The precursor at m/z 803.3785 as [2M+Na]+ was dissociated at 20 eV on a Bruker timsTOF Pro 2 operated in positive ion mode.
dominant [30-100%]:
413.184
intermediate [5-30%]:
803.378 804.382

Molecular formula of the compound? C24H26N2O3. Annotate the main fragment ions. 413.184 C24H26N2NaO3+.
